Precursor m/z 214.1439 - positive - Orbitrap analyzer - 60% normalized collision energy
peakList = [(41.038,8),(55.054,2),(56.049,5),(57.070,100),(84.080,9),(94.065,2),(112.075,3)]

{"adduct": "[M+H]+", "candidate_formulas": "C11H19NO3 (+0.6 ppm)", "formula": "C11H19NO3", "smiles": "CC(C)(C)C(=O)N1CCC(C(=O)O)CC1"}
